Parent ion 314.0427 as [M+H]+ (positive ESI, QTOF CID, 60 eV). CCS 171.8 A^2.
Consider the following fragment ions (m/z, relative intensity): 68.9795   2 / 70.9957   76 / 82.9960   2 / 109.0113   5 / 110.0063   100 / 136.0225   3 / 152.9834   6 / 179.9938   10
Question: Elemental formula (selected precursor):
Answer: C15H12N3OS2+
Question: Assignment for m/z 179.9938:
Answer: C8H6NS2+
Question: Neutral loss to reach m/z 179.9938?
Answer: C7H6N2O
Question: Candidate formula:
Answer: C15H11N3OS2
Question: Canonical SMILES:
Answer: Cc1ccn(Cc2csc(-c3ccsc3)n2)c(=O)c1C#N
Question: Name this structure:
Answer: 4-methyl-2-oxo-1-{[2-(thiophen-3-yl)-1,3-thiazol-4-yl]methyl}-1,2-dihydropyridine-3-carbonitrile
